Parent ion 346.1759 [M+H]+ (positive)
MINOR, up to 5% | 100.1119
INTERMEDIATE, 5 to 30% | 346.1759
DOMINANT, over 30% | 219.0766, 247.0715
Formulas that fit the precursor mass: C18H23N3O4 (-0.7 ppm), C14H27F3NO3P (+1.6 ppm), C11H29ClN5O3P (-3.0 ppm); 24 CHNOPSFCl formulas within 5 ppm. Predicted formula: C18H23N3O4. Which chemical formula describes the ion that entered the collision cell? C18H24N3O4+. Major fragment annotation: 247.0715 C12H11N2O4+; 219.0766 C11H11N2O3+. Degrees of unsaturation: 9. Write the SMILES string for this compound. c1cc(N2CCN(CC(=O)N3CCC(C)CC3)C2=O)cc2c1OCO2. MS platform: Orbitrap ID-X. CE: NCE 20.
